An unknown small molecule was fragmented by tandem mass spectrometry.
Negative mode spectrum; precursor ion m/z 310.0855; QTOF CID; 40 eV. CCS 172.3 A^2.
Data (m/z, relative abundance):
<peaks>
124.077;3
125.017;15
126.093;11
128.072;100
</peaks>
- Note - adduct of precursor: [M-H]-
- If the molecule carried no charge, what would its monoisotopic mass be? 311.0924
- Which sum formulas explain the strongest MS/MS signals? 128.072 C6H10NO2-, 126.093 C7H12NO-, 125.017 C7H6Cl-
- Composition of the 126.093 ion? C7H12NO-
- Neutral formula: C15H18ClNO4
- Rings/DBs: 7
- Which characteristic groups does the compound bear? carboxylic acid, amide, benzene ring, piperidine, aryl chloride
- SMILES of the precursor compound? O=C(O)C1CCCCN1C(=O)COCc1ccccc1Cl
- Known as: 1-{2-[(2-chlorophenyl)methoxy]acetyl}piperidine-2-carboxylic acid
